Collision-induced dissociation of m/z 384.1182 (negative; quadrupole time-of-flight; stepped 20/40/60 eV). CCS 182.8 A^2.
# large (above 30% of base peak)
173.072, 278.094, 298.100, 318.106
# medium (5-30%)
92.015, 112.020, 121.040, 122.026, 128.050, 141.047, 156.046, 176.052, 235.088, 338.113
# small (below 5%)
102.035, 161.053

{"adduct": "[M+HCOO]-", "formula": "C16H16F3N3O2", "groups": "amide; nitrile; benzene ring; pyrrolidine; trifluoromethyl", "smiles": "N#Cc1ccc(CCC(=O)N2CC(C(N)=O)C(C(F)(F)F)C2)cc1"}
